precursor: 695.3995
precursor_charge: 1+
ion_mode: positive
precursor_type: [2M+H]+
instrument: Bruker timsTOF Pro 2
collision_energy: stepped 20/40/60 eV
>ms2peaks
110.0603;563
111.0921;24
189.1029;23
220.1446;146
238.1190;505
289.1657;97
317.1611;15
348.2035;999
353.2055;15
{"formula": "C17H25N5O3", "smiles": "Cc1nn(C)c(C)c1C1C(CN2C(=O)NC(C)(C)C2=O)CC(=O)N1C"}
